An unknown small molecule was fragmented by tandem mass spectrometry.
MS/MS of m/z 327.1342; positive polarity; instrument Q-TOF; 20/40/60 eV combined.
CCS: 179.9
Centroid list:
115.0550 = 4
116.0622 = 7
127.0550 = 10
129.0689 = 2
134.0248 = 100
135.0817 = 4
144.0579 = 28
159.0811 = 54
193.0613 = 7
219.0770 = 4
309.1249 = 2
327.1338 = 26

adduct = [M+H]+
neutral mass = 326.1267
precursor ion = C18H19N2O4+
fragments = 159.0811 C11H11O+; 144.0579 C10H8O+; 134.0248 C7H4NO2+
formula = C18H18N2O4
rdbe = 11
groups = amide; alcohol; methoxy; nitrile; benzene ring; pyrrolidine; furan
smiles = COc1cccc(C2CC(O)CN2C(=O)c2cc(C#N)oc2C)c1
name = 4-[4-hydroxy-2-(3-methoxyphenyl)pyrrolidine-1-carbonyl]-5-methylfuran-2-carbonitrile
